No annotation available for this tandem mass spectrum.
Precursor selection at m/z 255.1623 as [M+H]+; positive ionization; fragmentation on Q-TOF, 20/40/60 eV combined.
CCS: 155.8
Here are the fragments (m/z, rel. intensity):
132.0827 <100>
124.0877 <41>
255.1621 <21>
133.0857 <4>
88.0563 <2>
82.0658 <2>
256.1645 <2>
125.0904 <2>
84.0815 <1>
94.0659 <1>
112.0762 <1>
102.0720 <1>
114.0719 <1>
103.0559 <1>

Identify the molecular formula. C12H19FN4O. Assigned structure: Cc1nnc(CN2CC(F)CC2CO)n1C1CC1.
